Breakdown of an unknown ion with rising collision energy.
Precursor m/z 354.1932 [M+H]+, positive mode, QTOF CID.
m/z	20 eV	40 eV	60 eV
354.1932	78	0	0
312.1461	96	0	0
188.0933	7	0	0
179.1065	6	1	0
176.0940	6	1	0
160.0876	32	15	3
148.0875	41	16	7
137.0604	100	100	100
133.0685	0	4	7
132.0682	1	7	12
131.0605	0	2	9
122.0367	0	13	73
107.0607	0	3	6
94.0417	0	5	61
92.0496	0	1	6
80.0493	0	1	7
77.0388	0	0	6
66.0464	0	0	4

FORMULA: C19H23N5O2
SMILES: COc1cc(CNc2cccc(-n3nnnc3C)c2)ccc1OC(C)C
